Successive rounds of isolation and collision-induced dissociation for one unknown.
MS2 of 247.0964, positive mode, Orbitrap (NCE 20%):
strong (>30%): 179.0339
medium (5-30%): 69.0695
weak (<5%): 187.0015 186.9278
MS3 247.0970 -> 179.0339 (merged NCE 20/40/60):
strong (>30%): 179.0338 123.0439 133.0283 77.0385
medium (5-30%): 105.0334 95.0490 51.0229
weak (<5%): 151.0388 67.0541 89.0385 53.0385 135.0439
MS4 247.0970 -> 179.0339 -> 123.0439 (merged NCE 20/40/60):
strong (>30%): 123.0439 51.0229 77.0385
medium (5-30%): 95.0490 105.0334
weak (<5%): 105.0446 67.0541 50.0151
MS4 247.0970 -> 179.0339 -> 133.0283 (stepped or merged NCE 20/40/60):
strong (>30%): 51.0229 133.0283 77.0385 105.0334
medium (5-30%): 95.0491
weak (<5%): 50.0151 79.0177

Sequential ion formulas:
C14H15O4+ -(C5H8)-> C9H7O4+ -(C2O2)-> C7H7O2+
C14H15O4+ -(C5H8)-> C9H7O4+ -(CH2O2)-> C8H5O2+
{"adduct": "[M+H]+", "formula": "C14H14O4", "np_class": "Shikimates and Phenylpropanoids > Coumarins > Simple coumarins", "name": "Prenyletin", "smiles": "CC(C)=CCOc1cc2oc(=O)ccc2cc1O", "main_family": "Asteraceae"}
